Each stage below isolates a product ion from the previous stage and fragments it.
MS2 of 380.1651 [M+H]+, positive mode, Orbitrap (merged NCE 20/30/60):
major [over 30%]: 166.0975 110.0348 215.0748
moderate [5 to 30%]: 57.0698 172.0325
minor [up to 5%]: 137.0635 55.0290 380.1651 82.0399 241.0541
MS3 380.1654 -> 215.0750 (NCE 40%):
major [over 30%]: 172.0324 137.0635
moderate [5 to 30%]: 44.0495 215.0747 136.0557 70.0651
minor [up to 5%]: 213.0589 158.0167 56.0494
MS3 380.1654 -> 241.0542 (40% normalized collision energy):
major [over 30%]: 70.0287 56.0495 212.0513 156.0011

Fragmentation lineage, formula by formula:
C18H24ClFN5O+ -(C8H11N3O)-> C10H13ClFN2+
C18H24ClFN5O+ -(C7H13N3)-> C11H11ClFN2O+
1. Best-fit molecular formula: C18H23ClFN5O
2. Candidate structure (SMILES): CC(C)Cn1cc(NC(=O)N2CCN(c3ccc(F)cc3Cl)CC2)cn1
